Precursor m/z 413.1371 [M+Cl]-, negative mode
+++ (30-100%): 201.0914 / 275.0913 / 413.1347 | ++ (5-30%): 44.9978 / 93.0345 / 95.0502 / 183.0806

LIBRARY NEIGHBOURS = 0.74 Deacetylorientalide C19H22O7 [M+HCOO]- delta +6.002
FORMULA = C20H26O7
FRAGMENTS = 201.0914 C13H13O2-; 44.9978 CHO2-
CLASS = Lipids and lipid-like molecules > Prenol lipids > Terpene lactones
GROUPS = ester; lactone; aldehyde; alcohol
SMILES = O1C(=O)C(=C)C2C1C=C(CO)CCC=C(C=O)C(O)C2OC(=O)C(C)CC
INSTRUMENT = Orbitrap ID-X, MSn scans merged into one pseudo-MS2
COLLISION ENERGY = stepped or merged NCE 20/30/40/60
